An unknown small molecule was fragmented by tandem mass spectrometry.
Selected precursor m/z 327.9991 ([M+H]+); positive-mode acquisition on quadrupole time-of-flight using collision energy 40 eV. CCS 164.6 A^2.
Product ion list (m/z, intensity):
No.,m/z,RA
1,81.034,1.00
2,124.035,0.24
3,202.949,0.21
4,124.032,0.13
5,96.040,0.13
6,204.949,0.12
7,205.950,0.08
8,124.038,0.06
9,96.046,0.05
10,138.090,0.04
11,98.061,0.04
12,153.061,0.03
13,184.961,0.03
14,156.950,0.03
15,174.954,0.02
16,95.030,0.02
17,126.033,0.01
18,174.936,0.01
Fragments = 124.038 C6H6NO2+; 124.032 C7H5FO+; 98.061 C5H8NO+; 81.034 C5H5O+
Formula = C13H11BrFNO3
Smiles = O=C(COc1ccc(Br)cc1F)NCc1ccco1
